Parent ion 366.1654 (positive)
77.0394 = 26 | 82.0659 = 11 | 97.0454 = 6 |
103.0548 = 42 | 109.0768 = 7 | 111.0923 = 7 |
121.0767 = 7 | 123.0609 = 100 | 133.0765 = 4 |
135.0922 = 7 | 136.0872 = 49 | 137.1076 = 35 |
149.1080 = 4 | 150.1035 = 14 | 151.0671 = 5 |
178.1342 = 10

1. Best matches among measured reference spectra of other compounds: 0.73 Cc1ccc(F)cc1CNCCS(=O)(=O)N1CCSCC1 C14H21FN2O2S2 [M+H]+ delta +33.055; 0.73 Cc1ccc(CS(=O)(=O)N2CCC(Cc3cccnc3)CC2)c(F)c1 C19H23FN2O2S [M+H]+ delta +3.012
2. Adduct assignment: [M+H]+
3. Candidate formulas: C11H24N7O5P (+1.3 ppm), C18H24FN3O2S (+2.2 ppm), C16H29FNO3PS (-2.3 ppm), C17H23F4NO3 (-9.0 ppm), C16H24N5O3P (-9.7 ppm); 70 CHNOPSFCl formulas within 10 ppm
4. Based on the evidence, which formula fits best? C18H24FN3O2S
5. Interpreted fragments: 178.1342 C10H16N3+, 137.1076 C8H13N2+, 136.0872 C7H10N3+, 135.0922 C8H11N2+, 133.0765 C8H9N2+, 123.0609 C8H8F+, 111.0923 C6H11N2+
6. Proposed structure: Cc1cc(S(=O)(=O)N2CCCC2c2c(C)nn(C)c2C)cc(C)c1F
7. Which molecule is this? 4-[1-(4-fluoro-3,5-dimethylbenzenesulfonyl)pyrrolidin-2-yl]-1,3,5-trimethyl-1H-pyrazole
8. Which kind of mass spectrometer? Bruker timsTOF Pro 2
9. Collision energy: 60 eV
10. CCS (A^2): 187.5
